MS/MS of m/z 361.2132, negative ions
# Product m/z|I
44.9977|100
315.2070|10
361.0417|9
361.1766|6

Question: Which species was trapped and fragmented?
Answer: [M+HCOO]-
Question: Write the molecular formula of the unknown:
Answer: C19H28N2O2
Question: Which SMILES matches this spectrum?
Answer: CC(C)CC(C)C(=O)NC1CCN(C(=O)C2C=CC=CC=C2)C1
Question: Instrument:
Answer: Orbitrap ID-X
Question: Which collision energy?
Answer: NCE 15%
